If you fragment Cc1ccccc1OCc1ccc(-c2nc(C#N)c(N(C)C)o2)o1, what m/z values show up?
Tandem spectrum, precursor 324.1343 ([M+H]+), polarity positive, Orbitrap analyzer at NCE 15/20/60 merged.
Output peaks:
72.0440 (101)
79.0174 (35) = C5H3O+
95.0475 (25) = C4H5N3+
121.0518 (113)
136.0752 (62)
160.0865 (48) = C9H10N3+
216.0767 (999) = C11H10N3O2+
217.0844 (84) = C11H11N3O2+
